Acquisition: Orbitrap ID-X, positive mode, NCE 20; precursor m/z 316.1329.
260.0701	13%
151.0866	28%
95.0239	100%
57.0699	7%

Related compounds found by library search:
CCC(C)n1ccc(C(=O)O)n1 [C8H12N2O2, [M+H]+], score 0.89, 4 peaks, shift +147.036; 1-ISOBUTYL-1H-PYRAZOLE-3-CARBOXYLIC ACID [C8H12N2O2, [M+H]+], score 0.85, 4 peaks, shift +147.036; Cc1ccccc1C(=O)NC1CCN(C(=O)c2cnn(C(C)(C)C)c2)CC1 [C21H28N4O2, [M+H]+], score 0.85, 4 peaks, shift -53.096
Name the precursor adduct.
[M+H]+
Neutral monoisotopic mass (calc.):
315.1253
Which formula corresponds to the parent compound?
C13H21N3O4S
Which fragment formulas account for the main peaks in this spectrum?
260.0701 C9H14N3O4S+; 151.0866 C8H11N2O+; 95.0239 C4H3N2O+
Groups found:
amide; sulfonamide; pyrazole
Structure, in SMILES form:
c1(C(=O)NS(=O)(=O)C2CCCOC2)cnn(C(C)(C)C)c1
Proposed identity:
1-tert-butyl-N-(oxane-3-sulfonyl)-1H-pyrazole-4-carboxamide
